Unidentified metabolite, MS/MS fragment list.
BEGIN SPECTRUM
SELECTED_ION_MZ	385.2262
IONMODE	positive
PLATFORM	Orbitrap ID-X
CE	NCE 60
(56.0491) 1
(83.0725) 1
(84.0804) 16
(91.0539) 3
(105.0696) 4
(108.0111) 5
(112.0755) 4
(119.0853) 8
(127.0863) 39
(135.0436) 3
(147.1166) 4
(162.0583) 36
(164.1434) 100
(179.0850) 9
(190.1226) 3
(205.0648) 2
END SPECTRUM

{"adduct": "[M+H]+", "neutral_mass": "384.2195", "precursor_ion": "C18H33N4O3S+", "fragments": "164.1434 C11H18N+; 162.0583 C6H12NO2S+; 127.0863 C6H11N2O+", "formula": "C18H32N4O3S", "rdbe": "5", "groups": "primary amine, sulfonamide, urea, pyrrolidine", "smiles": "CS(=O)(=O)N1CCCC1CNC(=O)NCC1(N)C2CC3CC(C2)CC1C3"}
